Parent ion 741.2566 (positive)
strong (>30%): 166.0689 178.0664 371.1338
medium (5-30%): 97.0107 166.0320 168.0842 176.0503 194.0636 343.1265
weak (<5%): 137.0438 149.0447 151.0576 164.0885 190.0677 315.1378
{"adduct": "[2M+H]+", "formula": "C19H19FN4OS", "smiles": "c1(F)ccc(-n2cc(C(=O)N3CCC(c4ccsc4)CC3)nn2)c(C)c1", "name": "1-[1-(4-fluoro-2-methylphenyl)-1H-1,2,3-triazole-4-carbonyl]-4-(thiophen-3-yl)piperidine", "instrument": "Bruker timsTOF Pro 2", "collision_energy": "stepped 20/40/60 eV", "ccs": "272.6"}
